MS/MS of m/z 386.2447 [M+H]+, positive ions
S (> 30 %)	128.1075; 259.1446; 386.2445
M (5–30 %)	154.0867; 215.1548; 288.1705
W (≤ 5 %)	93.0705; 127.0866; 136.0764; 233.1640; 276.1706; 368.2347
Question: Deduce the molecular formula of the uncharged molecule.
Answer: C22H31N3O3
Question: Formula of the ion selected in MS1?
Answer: C22H32N3O3+
Question: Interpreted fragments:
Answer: 288.1705 C16H22N3O2+; 276.1706 C15H22N3O2+; 259.1446 C15H19N2O2+; 233.1640 C14H21N2O+; 215.1548 C14H19N2+; 154.0867 C8H12NO2+; 136.0764 C8H10NO+; 128.1075 C7H14NO+
Question: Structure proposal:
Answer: O=C(CCc1ccccc1)N1CCC(NC(=O)N2CCC3(CCO3)CC2)CC1
Question: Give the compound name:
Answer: N-[1-(3-phenylpropanoyl)piperidin-4-yl]-1-oxa-7-azaspiro[3.5]nonane-7-carboxamide
Question: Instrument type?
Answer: Bruker timsTOF Pro 2
Question: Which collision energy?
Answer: 20 eV
Question: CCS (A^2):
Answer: 186.2
